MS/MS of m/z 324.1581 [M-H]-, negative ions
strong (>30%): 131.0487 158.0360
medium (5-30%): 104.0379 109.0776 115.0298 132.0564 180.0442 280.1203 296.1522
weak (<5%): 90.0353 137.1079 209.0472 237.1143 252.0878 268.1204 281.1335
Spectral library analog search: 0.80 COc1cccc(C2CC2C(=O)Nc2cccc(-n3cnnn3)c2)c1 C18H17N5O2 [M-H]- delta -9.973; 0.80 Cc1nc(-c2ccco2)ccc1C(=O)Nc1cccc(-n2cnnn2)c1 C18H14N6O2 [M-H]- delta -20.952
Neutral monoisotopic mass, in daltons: 325.1651
Proposed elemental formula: C16H19N7O
Fragment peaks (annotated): 132.0564 C7H6N3-, 115.0298 C7H3N2-, 109.0776 C6H9N2-
Structure, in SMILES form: CCn1cc(C(=O)Nc2cccc(-n3cnnn3)c2)c(C(C)C)n1
Which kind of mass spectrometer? Bruker timsTOF Pro 2
CE: 40 eV
Collision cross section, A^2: 186.0
